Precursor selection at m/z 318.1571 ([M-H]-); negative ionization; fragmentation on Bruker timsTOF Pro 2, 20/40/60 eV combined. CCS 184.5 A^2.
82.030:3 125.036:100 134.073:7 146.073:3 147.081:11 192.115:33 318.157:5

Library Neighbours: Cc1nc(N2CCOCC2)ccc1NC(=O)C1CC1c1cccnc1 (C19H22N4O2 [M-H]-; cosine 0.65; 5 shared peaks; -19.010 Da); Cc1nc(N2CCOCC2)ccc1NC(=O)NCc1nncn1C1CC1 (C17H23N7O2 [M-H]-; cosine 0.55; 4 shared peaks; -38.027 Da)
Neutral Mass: 319.1644
Formula: C15H21N5O3
Fragments: 192.115 C10H14N3O-, 134.073 C7H8N3-, 125.036 C5H5N2O2-, 82.030 C4H4NO-
Groups: amide, urea, pyridine, morpholine
Smiles: Cc1nc(N2CCOCC2)ccc1NC(=O)NC1(C(N)=O)CC1
